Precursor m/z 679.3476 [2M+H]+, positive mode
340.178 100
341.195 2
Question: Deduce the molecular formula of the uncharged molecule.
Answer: C18H21N5O2
Question: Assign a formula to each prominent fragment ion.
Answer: 340.178 C18H22N5O2+
Question: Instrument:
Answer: Bruker timsTOF Pro 2
Question: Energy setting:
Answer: 20 eV
Question: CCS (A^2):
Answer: 248.0
